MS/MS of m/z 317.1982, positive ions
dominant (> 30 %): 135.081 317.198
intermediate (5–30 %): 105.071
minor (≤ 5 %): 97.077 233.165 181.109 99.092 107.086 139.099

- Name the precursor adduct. [M+H]+
- Which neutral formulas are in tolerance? C17H24N4O2 (+3.2 ppm), C10H21FN10O (+8.0 ppm), C22H24N2 (-9.6 ppm); 19 CHNOPSFCl formulas within 10 ppm
- Candidate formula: C17H24N4O2
- Fragment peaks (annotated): 135.081 C9H11O+; 105.071 C8H9+
- Structural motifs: methoxy, tertiary amine, benzene ring, piperazine
- 2D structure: COc1ccc(C)cc1CN1CCN(Cc2noc(C)n2)CC1
- Which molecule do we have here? 1-[(2-methoxy-5-methylphenyl)methyl]-4-[(5-methyl-1,2,4-oxadiazol-3-yl)methyl]piperazine
- MS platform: Bruker timsTOF Pro 2
- Which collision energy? 20 eV
- Collision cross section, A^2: 179.1
